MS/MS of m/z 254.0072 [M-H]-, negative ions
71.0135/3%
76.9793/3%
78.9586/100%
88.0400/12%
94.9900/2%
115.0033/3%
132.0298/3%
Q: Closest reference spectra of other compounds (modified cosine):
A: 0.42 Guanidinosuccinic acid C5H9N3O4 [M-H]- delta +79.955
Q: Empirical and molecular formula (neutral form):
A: C6H10NO8P
Q: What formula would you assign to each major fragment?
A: 132.0298 C4H6NO4-; 88.0400 C3H6NO2-; 78.9586 O3P-; 76.9793 CH2O2P-
Q: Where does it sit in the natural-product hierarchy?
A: Amino acids and Peptides > Small peptides
Q: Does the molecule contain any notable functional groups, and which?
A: carboxylic acid; amide
Q: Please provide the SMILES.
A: O=C(O)C(CC(=O)O)NC(=O)CP(=O)(O)O
Q: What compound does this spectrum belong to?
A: Sparfosic acid
Q: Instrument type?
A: Orbitrap ID-X
Q: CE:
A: 60% (normalized)
